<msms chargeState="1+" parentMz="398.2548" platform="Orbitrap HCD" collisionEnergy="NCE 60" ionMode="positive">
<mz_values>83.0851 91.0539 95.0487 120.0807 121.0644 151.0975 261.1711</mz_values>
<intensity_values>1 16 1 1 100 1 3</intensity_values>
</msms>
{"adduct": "[M+H]+", "neutral_mass": "397.2478", "candidate_formulas": "C22H39NOS2 (+0.5 ppm), C22H31N5O2 (-0.6 ppm), C13H33FN9O2P (-0.9 ppm), C19H37F2NO3S (+3.3 ppm); 18 CHNOPSFCl formulas within 5 ppm", "formula": "C22H31N5O2", "fragments": "121.0644 C8H9O+; 91.0539 C7H7+", "smiles": "CCNc1cc(N2CCC(CCC(=O)NCc3ccc(OC)cc3)CC2)ncn1", "name": "3-{1-[6-(ETHYLAMINO)PYRIMIDIN-4-YL]PIPERIDIN-4-YL}-N-[(4-METHOXYPHENYL)METHYL]PROPANAMIDE"}
